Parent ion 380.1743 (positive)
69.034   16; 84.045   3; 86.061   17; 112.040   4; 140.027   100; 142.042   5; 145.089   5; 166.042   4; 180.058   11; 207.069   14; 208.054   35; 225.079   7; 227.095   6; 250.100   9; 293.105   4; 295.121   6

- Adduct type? [M+H]+
- Possible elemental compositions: C16H29NO7S (+1.5 ppm), C19H26ClN3O3 (+2.0 ppm), C15H19F2N9O (-2.7 ppm), C13H28ClF2N3O5 (-4.0 ppm); 77 CHNOPSFCl formulas within 10 ppm
- Which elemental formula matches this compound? C19H26ClN3O3
- Precursor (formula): C19H27ClN3O3+
- Write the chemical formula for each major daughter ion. 208.054 C11H11ClNO+; 140.027 C7H7ClN+; 86.061 C4H8NO+
- Proposed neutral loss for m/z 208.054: C8H16N2O2
- Compound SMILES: O=C(CCCNC(=O)C1CC1)Nc1ccc(Cl)c(CN2CCOCC2)c1
- Instrument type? Bruker timsTOF Pro 2
- CE: 40 eV
- Collision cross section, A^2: 182.8
